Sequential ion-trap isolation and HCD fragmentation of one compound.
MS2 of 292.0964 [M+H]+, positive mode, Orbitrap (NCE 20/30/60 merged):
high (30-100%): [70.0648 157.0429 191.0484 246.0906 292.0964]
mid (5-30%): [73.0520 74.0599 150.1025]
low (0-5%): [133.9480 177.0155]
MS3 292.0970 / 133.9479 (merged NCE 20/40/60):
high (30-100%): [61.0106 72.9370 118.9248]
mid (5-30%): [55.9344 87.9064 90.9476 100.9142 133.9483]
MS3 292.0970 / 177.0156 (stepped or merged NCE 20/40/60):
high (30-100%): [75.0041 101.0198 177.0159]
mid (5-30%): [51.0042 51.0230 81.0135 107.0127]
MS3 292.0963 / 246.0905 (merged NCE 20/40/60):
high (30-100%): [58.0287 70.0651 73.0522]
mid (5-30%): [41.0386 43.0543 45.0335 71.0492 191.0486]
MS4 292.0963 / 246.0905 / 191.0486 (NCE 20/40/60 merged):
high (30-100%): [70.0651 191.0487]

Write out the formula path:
C10H18N3O5S+, minus CH2O2 gives C9H16N3O3S+, minus C3H5N gives C6H11N2O3S+
FORMULA	C10H17N3O5S
SMILES	C(OC)C(NS(=O)(=O)c1cnc(C(C)C)[nH]1)C(=O)O
